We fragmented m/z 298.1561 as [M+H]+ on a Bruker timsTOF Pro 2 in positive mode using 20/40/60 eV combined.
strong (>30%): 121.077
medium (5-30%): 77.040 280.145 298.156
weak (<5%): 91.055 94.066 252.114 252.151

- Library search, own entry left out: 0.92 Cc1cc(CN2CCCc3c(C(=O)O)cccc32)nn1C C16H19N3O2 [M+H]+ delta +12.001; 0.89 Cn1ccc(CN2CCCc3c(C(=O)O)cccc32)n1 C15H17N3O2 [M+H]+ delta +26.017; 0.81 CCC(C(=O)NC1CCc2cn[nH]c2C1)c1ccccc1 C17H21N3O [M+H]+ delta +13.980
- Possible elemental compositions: C14H20FN3O3 (-0.2 ppm), C12H22F3N3S (+0.6 ppm), C17H19N3O2 (+3.7 ppm), C9H24ClN7S (-4.8 ppm), C12H20ClN7 (+6.6 ppm); 22 CHNOPSFCl formulas within 10 ppm
- Neutral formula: C17H19N3O2
- Structural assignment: n1c(CN2CCCc3c(C(=O)O)cccc32)cc2n1CCC2
